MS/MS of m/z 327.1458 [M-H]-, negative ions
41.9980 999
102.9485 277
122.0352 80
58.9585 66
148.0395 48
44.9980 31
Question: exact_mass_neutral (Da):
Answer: 328.1535
Question: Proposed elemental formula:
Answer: C17H20N4O3
Question: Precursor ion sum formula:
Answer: C17H19N4O3-
Question: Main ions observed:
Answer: 41.9980 CNO-
Question: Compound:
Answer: N-{2-[(4-isopropoxybenzoyl)amino]ethyl}-2-pyrazinecarboxamide
Question: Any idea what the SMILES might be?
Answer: CC(C)Oc1ccc(C(=O)NCCNC(=O)c2cnccn2)cc1
Question: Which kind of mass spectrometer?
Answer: Orbitrap ID-X
Question: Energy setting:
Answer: NCE 60
